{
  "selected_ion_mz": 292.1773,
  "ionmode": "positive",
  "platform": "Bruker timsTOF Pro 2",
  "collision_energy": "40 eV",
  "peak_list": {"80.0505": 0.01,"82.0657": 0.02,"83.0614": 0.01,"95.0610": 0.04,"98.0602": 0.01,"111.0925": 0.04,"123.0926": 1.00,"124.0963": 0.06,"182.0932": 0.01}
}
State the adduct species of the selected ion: [M+H]+. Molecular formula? C14H21N5O2. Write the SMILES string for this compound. CCc1nn(C)cc1CN1CCOCC1c1nc(C)no1.
